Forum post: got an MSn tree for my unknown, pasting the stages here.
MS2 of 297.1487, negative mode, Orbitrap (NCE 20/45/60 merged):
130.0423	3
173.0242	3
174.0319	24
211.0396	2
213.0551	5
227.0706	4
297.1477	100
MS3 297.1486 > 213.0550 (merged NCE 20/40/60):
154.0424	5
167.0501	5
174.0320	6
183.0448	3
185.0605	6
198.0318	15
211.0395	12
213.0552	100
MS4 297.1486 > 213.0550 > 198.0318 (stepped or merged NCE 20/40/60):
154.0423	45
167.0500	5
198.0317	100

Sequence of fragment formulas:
C19H21O3- -(C6H12)-> C13H9O3- -(CH3)-> C12H6O3-
ADDUCT	[M-H]-
FORMULA	C19H22O3
CLASS	Prenol lipids / Terpene lactones
SMILES	c1(O)cc2oc(=O)ccc2cc1CC=C(C)CCC=C(C)C
NAME	Ostruthin
MAIN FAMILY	Apiaceae
